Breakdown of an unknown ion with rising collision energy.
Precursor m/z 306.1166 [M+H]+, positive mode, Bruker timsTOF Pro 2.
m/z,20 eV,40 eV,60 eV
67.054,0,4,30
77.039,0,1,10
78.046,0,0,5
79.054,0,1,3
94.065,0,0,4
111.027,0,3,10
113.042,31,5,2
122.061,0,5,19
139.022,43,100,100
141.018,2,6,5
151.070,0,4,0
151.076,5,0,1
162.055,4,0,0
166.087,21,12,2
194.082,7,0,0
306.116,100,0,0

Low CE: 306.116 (C16H20NO3S+) most intense. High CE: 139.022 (C7H7OS+) most intense.
Neutral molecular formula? C16H19NO3S
Propose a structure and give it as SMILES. COc1cc(C)c(NC(=O)c2cc(C)c(C)s2)cc1OC
State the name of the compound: N-(4,5-dimethoxy-2-methylphenyl)-4,5-dimethylthiophene-2-carboxamide
